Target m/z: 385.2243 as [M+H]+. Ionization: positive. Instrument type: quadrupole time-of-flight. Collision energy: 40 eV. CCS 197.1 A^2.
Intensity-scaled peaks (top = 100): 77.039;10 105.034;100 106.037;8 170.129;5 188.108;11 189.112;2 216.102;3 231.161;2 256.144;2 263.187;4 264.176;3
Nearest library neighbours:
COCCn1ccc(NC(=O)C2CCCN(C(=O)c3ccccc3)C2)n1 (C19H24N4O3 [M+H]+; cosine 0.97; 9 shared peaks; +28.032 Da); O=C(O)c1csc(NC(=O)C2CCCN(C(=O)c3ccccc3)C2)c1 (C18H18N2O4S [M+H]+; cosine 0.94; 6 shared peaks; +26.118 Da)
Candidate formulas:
C19H33N2O4P (-2.0 ppm), C21H28N4O3 (+2.3 ppm), C19H30F2N4S (+2.9 ppm), C19H25FN8 (-4.2 ppm); 59 CHNOPSFCl formulas within 10 ppm
Predicted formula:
C21H28N4O3
What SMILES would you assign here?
COCCn1nc(C)c(NC(=O)C2CCCN(C(=O)c3ccccc3)C2)c1C
Known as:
1-benzoyl-N-[1-(2-methoxyethyl)-3,5-dimethyl-1H-pyrazol-4-yl]piperidine-3-carboxamide
